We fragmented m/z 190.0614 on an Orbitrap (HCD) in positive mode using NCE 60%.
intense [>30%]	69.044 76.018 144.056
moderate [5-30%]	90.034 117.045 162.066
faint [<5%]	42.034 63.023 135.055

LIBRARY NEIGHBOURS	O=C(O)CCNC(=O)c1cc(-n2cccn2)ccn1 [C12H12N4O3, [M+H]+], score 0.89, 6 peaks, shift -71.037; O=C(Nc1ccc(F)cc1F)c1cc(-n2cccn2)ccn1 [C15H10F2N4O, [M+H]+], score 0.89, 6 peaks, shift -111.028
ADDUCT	[M+H]+
CANDIDATE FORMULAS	C9H7N3O2 (+1.6 ppm), C4H10F3N3S (-3.3 ppm), C6H8FN3O3 (-4.5 ppm), C6H11ClF3N (+4.8 ppm)
FORMULA	C9H7N3O2
FRAGMENTS	144.056 C8H6N3+; 76.018 C5H2N+; 69.044 C3H5N2+
